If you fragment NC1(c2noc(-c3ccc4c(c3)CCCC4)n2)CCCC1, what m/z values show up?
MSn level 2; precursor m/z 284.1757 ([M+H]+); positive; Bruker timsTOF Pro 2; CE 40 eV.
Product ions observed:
67.055 = 0.04 = C5H7+
84.082 = 0.23 = C5H10N+
91.055 = 0.17 = C7H7+
94.066 = 0.04
115.055 = 0.02 = C9H7+
116.063 = 0.05 = C9H8+
129.070 = 0.05 = C10H9+
131.086 = 0.25 = C10H11+
159.081 = 1.00
267.150 = 0.11 = C17H19N2O+
CCS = 180.0
